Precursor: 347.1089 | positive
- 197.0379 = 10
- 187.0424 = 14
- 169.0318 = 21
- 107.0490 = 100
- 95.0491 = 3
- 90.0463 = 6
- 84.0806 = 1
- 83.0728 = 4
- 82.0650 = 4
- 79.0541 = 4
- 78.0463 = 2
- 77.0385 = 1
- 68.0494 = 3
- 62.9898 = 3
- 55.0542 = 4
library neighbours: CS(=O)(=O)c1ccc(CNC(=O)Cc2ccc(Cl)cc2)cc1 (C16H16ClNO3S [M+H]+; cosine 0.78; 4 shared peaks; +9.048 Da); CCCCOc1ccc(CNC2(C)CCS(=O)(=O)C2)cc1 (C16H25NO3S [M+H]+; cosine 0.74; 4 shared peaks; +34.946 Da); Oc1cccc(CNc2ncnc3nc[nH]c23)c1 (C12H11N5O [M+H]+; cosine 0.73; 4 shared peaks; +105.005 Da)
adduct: [M+H]+
neutral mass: 346.1021
candidate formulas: C19H16F2O4 (-0.1 ppm), C11H18ClF3N4O3 (-1.0 ppm), C13H18N2O9 (+1.1 ppm), C14H22N2O4S2 (-1.4 ppm), C13H20FN4O2PS (-3.6 ppm); 45 CHNOPSFCl formulas within 5 ppm
formula: C14H22N2O4S2
precursor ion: C14H23N2O4S2+
groups: sulfone, secondary amine, sulfonamide, benzene ring, piperidine
smiles: CNC1CCN(S(=O)(=O)c2cc(S(C)(=O)=O)ccc2C)CC1
instrument: Orbitrap ID-X
collision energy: NCE 60%
